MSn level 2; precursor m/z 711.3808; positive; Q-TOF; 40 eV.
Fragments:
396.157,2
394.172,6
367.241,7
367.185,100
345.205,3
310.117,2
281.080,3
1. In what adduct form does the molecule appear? [2M+Na]+
2. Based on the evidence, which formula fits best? C17H24N6O2
3. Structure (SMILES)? C1C(c2ccnc(N(C)C)n2)OCCN1C(=O)c1cc(C(C)C)[nH]n1
